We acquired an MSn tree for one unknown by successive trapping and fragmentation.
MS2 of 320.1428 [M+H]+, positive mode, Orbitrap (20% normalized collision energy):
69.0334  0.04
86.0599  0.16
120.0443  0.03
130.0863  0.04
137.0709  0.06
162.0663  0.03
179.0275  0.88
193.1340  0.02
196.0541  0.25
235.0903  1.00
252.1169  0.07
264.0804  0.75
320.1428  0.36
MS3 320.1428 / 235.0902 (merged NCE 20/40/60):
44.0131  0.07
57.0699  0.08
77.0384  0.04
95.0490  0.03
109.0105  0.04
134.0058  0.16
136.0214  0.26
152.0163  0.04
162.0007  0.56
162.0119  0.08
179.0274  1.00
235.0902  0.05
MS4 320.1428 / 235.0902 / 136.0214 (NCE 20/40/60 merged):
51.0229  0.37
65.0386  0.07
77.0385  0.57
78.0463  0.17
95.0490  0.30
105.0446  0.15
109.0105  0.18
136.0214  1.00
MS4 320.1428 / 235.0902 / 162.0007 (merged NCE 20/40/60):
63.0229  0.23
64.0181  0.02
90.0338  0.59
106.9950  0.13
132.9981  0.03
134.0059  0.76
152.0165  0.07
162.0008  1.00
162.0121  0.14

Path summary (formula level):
C16H22N3O2S+, minus C4H7NO gives C12H15N2OS+, minus C5H9NO gives C7H6NS+
C16H22N3O2S+, minus C4H7NO gives C12H15N2OS+, minus C4H11N gives C8H4NOS+
{"formula": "C16H21N3O2S", "smiles": "CC(C)(C)NC(=O)c1ccc(NC(=S)NC(=O)C2CC2)cc1"}
